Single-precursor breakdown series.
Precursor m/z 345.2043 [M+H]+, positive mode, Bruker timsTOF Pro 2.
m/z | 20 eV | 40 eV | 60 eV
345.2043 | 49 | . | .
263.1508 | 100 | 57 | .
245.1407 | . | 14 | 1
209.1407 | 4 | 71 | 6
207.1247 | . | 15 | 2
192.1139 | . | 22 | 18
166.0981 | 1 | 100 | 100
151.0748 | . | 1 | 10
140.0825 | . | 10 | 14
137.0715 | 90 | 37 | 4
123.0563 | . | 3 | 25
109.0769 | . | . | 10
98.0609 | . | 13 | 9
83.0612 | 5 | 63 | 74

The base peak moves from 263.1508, C13H19N4O2+, at the lowest energy to 166.0981, C8H12N3O+, at the highest.
1. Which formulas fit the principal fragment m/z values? 263.1508 C13H19N4O2+, 245.1407 C13H17N4O+, 209.1407 C10H17N4O+, 207.1247 C10H15N4O+, 192.1139 C10H14N3O+, 166.0981 C8H12N3O+, 140.0825 C6H10N3O+, 137.0715 C7H9N2O+
2. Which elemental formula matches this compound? C17H24N6O2
3. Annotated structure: n1cc(C)cn1CCC(=O)N1CCN(c2nc(C)cc(OC)n2)CC1
